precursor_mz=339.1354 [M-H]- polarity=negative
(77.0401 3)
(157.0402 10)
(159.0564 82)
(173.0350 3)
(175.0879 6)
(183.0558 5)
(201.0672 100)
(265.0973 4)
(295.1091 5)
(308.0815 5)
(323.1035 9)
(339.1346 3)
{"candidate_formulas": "C19H20N2O4 (+1.1 ppm), C12H17F5N6 (-2.4 ppm), C16H27ClF2OS (-3.7 ppm); 62 CHNOPSFCl formulas within 10 ppm", "formula": "C19H20N2O4", "rdbe": "11", "smiles": "COc1cccc(C(=O)Nc2ccc3c(c2)CCCC(=O)N3)c1OC", "instrument": "Bruker timsTOF Pro 2", "collision_energy": "40 eV", "ccs": "190.2"}
